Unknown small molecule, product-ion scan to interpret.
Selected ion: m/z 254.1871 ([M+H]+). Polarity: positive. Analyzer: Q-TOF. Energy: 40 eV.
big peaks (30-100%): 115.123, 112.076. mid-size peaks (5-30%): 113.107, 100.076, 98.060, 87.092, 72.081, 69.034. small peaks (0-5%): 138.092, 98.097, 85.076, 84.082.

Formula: C13H23N3O2
Groups: amide; lactam; tertiary amine; piperazine
Smiles: CCN1CCN(C(=O)C2CC(C)CC(=O)N2)CC1
